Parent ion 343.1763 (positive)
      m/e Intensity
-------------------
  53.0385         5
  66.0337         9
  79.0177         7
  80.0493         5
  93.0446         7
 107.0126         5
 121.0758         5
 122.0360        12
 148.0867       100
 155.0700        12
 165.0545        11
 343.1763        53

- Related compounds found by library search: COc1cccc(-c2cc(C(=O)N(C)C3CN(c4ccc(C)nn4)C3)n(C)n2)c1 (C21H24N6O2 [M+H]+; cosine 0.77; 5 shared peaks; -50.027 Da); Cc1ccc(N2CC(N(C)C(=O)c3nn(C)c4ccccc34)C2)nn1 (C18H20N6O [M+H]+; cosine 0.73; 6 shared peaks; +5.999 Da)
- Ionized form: [M+H]+
- Exact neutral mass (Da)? 342.1692
- What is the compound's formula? C18H22N4O3
- Structure, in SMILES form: COc1cc(OC)cc(C(=O)N(C)C2CN(c3ccc(C)nn3)C2)c1
- Instrument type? Orbitrap ID-X, MSn scans merged into one pseudo-MS2
- Collision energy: stepped or merged NCE 20/40/45/60
